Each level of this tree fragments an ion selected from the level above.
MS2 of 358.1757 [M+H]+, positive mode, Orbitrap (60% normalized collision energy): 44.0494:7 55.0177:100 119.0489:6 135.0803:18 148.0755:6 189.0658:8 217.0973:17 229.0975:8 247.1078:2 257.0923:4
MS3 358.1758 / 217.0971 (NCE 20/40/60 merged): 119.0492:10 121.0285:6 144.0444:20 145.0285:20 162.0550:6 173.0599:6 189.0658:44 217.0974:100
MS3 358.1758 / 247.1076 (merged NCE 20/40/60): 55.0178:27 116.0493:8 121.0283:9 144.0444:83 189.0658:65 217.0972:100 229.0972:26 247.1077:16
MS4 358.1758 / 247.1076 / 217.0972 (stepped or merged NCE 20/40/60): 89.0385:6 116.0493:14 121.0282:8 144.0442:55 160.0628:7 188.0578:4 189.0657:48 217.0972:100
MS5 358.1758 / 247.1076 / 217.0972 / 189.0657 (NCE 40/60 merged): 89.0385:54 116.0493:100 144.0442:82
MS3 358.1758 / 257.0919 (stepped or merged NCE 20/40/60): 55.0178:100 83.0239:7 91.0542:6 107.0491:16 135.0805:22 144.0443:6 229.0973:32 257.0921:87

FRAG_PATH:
C19H24N3O4+, minus C7H11NO2 gives C12H13N2O2+
C19H24N3O4+, minus C5H11NO gives C14H13N2O3+
formula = C19H23N3O4
smiles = CCOc1ccc(-c2cc(=O)n(CC(=O)NCC3CCCO3)cn2)cc1
